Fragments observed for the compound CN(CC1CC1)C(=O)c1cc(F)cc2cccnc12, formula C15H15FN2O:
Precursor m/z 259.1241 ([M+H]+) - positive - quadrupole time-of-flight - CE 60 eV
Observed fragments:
[75.023,87]
[95.029,81]
[99.023,265]
[100.018,151]
[119.030,260]
[126.034,966]
[146.041,1000]
[154.041,223]
[160.056,116]
[174.035,100]
CCS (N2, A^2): 155.6
